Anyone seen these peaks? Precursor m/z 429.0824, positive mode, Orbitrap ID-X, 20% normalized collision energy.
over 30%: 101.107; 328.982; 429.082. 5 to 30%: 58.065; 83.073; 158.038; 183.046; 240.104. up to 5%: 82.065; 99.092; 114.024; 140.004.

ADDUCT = [M+H]+
PRECURSOR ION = C17H22ClN4O3S2+
FORMULA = C17H21ClN4O3S2
CLASS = Benzene and substituted derivatives / Benzenesulfonamides
SMILES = Cc1c(Cl)cccc1S(=O)(=O)Nc1nc(CC(=O)N2CCN(C)CC2)cs1
